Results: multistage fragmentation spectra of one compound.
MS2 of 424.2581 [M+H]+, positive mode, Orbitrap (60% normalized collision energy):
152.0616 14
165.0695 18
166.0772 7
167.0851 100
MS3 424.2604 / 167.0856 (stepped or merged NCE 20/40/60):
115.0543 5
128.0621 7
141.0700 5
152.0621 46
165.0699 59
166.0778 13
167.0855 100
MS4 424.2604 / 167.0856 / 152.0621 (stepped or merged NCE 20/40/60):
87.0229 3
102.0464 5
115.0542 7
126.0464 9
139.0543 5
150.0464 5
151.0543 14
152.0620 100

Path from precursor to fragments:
C25H34N3O3+, minus C12H23N3O3 gives C13H11+, minus CH3 gives C12H8+
Empirical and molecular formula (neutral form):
C25H33N3O3
Output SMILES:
CCC(C)C(NC(=O)N1CCN(C(c2ccccc2)c2ccccc2)CC1)C(=O)OC
